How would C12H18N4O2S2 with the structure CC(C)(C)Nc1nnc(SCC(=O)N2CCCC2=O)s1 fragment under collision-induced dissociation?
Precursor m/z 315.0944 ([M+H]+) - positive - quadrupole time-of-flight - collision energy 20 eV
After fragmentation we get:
30-100%: 173.9793 [C4H4N3OS2+]	230.0420 [C8H12N3OS2+]. 5-30%: 126.0553 [C6H8NO2+]	259.0320 [C8H11N4O2S2+]	315.0953 [C12H19N4O2S2+]. 0-5%: 98.0349.
